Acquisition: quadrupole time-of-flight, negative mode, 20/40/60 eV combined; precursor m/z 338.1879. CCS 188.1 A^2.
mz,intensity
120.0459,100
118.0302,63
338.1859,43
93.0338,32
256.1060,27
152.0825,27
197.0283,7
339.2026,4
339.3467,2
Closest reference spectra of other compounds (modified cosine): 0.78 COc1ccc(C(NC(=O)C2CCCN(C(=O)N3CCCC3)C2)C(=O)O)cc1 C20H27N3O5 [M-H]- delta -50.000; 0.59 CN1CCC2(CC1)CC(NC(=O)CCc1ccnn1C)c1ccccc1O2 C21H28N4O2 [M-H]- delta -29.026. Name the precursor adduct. [M-H]-. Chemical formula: C20H25N3O2. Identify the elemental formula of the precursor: C20H24N3O2-. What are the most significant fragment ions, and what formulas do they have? 120.0459 C7H6NO-, 118.0302 C7H4NO-, 93.0338 C6H5O-. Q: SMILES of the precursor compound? Cn1cncc1CCC(=O)NC1CC2(CCCC2)Oc2ccccc21.
